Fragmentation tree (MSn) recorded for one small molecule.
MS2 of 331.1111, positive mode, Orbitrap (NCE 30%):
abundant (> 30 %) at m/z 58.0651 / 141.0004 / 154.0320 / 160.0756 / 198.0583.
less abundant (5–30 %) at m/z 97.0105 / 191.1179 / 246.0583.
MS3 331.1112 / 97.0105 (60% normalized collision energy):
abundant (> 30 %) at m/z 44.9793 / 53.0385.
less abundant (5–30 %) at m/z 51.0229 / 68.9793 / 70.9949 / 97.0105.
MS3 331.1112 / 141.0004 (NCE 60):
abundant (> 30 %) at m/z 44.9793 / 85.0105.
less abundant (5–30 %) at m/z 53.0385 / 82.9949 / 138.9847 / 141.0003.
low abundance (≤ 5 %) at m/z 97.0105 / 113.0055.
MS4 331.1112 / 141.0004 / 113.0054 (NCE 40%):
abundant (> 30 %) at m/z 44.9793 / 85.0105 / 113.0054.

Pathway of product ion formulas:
C17H19N2O3S+, minus C12H14N2O3 gives C5H5S+
C17H19N2O3S+, minus C11H14N2O gives C6H5O2S+, minus CO gives C5H5OS+
Adduct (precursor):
[M+H]+
Formula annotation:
C17H18N2O3S
Canonical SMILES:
CN(Cc1ccsc1C(=O)O)C1CCN(c2ccccc2)C1=O
